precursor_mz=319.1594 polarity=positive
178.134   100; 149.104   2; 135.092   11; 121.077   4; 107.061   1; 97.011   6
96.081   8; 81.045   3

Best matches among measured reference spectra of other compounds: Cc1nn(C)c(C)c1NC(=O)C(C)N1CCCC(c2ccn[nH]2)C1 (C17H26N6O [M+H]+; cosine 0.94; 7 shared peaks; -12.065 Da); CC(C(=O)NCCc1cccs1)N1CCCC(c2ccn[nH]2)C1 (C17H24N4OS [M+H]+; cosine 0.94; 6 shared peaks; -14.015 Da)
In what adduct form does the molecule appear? [M+H]+
What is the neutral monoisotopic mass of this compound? 318.1514
Elemental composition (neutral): C16H22N4OS
Report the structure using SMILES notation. CC(C(=O)NCc1cccs1)N1CCCC(c2ccn[nH]2)C1
Which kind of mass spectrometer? Bruker timsTOF Pro 2
Collision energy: 40 eV
Collision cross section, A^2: 180.0
